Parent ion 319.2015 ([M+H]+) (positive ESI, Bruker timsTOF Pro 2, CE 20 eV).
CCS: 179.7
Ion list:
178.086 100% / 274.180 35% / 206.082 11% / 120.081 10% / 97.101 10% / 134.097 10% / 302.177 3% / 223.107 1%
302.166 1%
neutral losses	CH3NO (formamide (or NH3 + CO)) to 274.180
formula	C18H26N2O3
groups	amide, benzene ring
smiles	C1(OCC(=O)NC(Cc2ccccc2)C(N)=O)CCCC(C)C1
